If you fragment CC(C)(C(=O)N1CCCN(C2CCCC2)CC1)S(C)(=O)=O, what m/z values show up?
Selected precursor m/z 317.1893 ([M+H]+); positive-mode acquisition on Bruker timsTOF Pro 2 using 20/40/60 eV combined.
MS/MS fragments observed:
84.0815 47 C5H10N+ / 96.0815 51 C6H10N+ / 110.0971 68 C7H12N+ / 122.0971 41 C8H12N+ /
124.1126 82 C8H14N+ / 125.1190 50 C8H15N+ / 126.0919 38 C7H12NO+ / 151.1358 42 C10H17N+ /
167.1548 58 C10H19N2+ / 237.1970 58 C14H25N2O+ / 238.2036 36 C14H26N2O+ / 317.1912 999 C15H29N2O3S+
